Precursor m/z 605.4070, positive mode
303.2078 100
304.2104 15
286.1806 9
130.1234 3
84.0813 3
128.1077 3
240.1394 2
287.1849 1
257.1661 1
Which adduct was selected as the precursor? [2M+H]+. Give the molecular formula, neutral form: C18H26N2O2. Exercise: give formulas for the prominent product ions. 303.2078 C18H27N2O2+; 286.1806 C18H24NO2+; 130.1234 C7H16NO+; 84.0813 C5H10N+. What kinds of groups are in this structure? amide, secondary amine, benzene ring, piperidine. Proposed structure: CCOC1CCCN(C(=O)Cc2cccc3c2CCNC3)C1. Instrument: Bruker timsTOF Pro 2. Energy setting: 40 eV. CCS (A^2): 244.7.
